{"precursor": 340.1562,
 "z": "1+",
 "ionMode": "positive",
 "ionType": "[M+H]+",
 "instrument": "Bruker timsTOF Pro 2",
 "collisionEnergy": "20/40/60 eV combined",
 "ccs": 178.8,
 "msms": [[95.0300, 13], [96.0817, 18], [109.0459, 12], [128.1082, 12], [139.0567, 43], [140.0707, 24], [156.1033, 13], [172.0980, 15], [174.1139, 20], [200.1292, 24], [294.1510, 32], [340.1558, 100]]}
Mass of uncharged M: 339.1482. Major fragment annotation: 294.1510 C16H21FNO3+; 200.1292 C10H18NO3+; 174.1139 C8H16NO3+; 140.0707 C7H10NO2+; 139.0567 C8H8FO+. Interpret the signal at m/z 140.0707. C7H10NO2+. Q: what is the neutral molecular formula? C17H22FNO5. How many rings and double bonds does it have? 7. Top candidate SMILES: c1cc(F)cc(OC(C)C(=O)N2CCC(COC)(C(=O)O)CC2)c1.
